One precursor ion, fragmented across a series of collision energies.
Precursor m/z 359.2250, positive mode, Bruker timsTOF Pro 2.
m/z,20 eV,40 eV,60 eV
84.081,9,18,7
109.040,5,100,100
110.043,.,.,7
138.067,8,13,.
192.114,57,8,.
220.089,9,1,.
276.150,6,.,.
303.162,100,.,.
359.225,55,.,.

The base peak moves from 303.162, C16H20FN4O+, at the lowest energy to 109.040, C5H5N2O+, at the highest.
adduct	[M+H]+
formula	C20H27FN4O
smiles	Cc1cc(C(=O)N2CCC(Nc3ccccc3F)CC2)nn1C(C)(C)C
name	1-(1-tert-butyl-5-methyl-1H-pyrazole-3-carbonyl)-N-(2-fluorophenyl)piperidin-4-amine
